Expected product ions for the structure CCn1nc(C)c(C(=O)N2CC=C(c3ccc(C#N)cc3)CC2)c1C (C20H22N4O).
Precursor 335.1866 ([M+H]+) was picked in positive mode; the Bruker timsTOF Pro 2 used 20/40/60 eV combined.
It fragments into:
335.187 | 100 C20H23N4O+ / 180.113 | 28 C9H14N3O+ / 168.081 | 21 C12H10N+ / 153.058 | 39 C11H7N+ / 151.087 | 81 C8H11N2O+ / 123.056 | 43 C6H7N2O+ / 122.048 | 17 C6H6N2O+ / 95.061 | 9 C5H7N2+.
CCS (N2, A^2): 195.4
